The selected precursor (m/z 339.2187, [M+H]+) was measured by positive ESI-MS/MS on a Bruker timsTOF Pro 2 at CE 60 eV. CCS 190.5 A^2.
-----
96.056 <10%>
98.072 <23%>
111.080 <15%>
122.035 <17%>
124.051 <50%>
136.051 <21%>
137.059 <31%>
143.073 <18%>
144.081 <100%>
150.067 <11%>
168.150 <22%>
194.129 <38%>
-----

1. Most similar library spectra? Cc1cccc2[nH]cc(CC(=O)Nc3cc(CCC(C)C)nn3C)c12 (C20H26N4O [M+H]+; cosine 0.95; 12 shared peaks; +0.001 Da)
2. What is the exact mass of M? 338.2107
3. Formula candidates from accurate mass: C17H35FOS2 (+0.3 ppm), C20H26N4O (+2.3 ppm), C20H34S2 (+3.6 ppm), C13H23FN10 (+6.8 ppm); 24 CHNOPSFCl formulas within 10 ppm
4. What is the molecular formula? C20H26N4O
5. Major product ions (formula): 194.129 C10H16N3O+, 144.081 C10H10N+, 137.059 C6H7N3O+, 124.051 C5H6N3O+, 98.072 C4H8N3+
6. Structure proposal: c12cccc(C)c1[nH]cc2CC(=O)Nc1cc(CCC(C)C)nn1C
